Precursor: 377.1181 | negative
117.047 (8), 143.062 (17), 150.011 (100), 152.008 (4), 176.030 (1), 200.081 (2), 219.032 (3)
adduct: [M-H]-
formula: C21H19ClN4O
smiles: N#Cc1ccccc1N1CCCN(C(=O)c2cc3cc(Cl)ccc3[nH]2)CC1
instrument: Bruker timsTOF Pro 2
collision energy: 40 eV
ccs: 190.4
